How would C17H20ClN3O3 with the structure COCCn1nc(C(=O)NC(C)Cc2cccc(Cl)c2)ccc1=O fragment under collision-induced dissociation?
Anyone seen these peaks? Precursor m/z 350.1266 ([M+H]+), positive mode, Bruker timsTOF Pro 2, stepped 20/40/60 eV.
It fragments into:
strong (>30%): 125.016 [C7H6Cl+] 318.101 [C16H17ClN3O2+]
medium (5-30%): 123.056 [C6H7N2O+] 153.047 [C9H10Cl+] 166.062 [C7H8N3O2+] 181.062 [C8H9N2O3+] 198.088 [C8H12N3O3+] 350.127 [C17H21ClN3O3+]
weak (<5%): 80.013 [C4H2NO+] 89.039 [C7H5+] 92.037 [C5H4N2+] 122.048 151.051 [C7H7N2O2+]
